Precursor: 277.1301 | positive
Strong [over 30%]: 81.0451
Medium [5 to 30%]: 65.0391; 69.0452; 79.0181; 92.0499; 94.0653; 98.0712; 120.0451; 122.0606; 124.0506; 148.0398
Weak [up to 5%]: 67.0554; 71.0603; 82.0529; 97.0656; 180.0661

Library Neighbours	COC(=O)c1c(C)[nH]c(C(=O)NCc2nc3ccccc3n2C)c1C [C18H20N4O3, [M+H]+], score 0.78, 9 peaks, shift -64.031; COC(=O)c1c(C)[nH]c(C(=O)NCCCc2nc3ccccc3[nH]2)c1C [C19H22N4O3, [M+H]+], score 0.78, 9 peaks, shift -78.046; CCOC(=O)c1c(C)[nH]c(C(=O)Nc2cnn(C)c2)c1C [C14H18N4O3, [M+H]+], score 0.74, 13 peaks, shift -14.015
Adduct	[M+H]+
Neutral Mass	276.1222
Formula	C13H16N4O3
Fragments	148.0398 C8H6NO2+, 124.0506 C5H6N3O+, 122.0606 C7H8NO+, 120.0451 C7H6NO+, 98.0712 C4H8N3+, 94.0653 C6H8N+, 92.0499 C6H6N+, 81.0451 C4H5N2+
Smiles	COC(=O)c1c(C)[nH]c(C(=O)Nc2c[nH]nc2C)c1C
Instrument	Bruker timsTOF Pro 2
Collision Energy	60 eV
Ccs	174.5
